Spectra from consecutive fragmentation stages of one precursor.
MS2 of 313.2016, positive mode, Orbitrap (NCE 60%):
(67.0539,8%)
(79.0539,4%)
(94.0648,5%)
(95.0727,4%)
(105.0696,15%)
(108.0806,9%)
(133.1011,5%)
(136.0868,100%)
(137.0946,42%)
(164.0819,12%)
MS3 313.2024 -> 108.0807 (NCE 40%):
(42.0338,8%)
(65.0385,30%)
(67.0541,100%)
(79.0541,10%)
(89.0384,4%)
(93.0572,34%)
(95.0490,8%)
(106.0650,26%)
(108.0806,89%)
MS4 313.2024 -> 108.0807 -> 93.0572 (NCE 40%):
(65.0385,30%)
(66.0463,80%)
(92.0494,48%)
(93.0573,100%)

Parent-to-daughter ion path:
C18H25N4O+ -(C11H15N3O)-> C7H10N+ -(CH3)-> C6H7N+
1. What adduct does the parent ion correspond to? [M+H]+
2. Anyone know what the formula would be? C18H24N4O
3. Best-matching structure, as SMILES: CCc1ccc(CCNC(=O)C2CCCc3nnn(C)c32)cc1
